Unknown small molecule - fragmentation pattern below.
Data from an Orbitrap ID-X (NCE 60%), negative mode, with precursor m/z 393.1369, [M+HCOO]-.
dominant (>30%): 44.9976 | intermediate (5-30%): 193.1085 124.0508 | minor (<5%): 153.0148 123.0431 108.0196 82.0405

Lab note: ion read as [M+HCOO]-, so M = 393.1369 - 44.9982 = 348.1387 Da.
Of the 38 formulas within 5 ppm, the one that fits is C17H18F2N4O2 (-3.1 ppm, RDBE 10).
The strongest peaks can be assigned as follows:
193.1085 C9H13N4O-, loss of C9H6F2O3
124.0508 C5H6N3O-, loss of C13H13F2NO3
123.0431 C5H5N3O-, loss of C13H14F2NO3
Annotated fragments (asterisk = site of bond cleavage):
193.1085 *N1CCC(n2cc(NC(C)=O)cn2)C1
124.0508 *n1cc(NC(C)=O)cn1
123.0431 *n1cc(NC(C)=O)cn1
Note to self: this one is CC(=O)Nc1cnn(C2CCN(C(=O)Cc3ccc(F)cc3F)C2)c1, C17H18F2N4O2.
Alternative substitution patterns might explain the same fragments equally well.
